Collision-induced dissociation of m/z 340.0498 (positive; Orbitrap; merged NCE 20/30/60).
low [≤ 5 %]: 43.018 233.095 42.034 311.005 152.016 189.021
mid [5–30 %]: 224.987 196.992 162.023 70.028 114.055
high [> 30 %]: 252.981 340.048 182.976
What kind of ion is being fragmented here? [M+H]+
Formula: C16H15Cl2NO3
Give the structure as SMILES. O1CCN(C(=O)c2cc(-c3ccc(Cl)cc3Cl)oc2C)CC1
